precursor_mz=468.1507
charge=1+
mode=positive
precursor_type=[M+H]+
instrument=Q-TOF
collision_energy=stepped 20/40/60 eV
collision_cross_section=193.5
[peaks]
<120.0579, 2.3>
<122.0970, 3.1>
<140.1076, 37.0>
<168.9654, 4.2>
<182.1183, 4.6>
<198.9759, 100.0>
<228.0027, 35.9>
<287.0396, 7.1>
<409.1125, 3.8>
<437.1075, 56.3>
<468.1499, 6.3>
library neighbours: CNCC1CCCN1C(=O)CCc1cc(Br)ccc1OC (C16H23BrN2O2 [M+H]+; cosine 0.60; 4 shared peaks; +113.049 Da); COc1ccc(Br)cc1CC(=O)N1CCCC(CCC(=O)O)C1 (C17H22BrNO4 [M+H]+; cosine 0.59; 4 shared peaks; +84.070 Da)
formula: C21H30BrN3O4
groups: amide; methoxy; benzene ring; piperidine; aryl bromide
name: 3-(1-acetylpiperidin-4-yl)-N-[(2-bromo-5-methoxyphenyl)methyl]-N-[(methylcarbamoyl)methyl]propanamide
smiles: CNC(=O)CN(Cc1cc(OC)ccc1Br)C(=O)CCC1CCN(C(C)=O)CC1
